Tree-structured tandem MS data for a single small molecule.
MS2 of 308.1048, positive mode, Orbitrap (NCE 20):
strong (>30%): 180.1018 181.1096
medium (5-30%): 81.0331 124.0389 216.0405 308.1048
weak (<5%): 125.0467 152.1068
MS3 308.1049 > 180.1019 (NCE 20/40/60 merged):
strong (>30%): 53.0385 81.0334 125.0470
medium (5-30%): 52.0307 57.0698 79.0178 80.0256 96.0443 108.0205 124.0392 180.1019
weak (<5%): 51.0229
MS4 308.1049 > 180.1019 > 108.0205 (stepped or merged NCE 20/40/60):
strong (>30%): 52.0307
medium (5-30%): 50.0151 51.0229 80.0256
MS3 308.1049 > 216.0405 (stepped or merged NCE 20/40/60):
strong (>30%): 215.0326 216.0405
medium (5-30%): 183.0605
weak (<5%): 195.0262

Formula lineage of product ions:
C16H19ClNO3+ -(C6H5ClO)-> C10H14NO2+ -(C4H10N)-> C6H4O2+
adduct: [M+H]+
formula: C16H18ClNO3
smiles: CCC(C)NC(=O)c1ccc(COc2ccc(Cl)cc2)o1
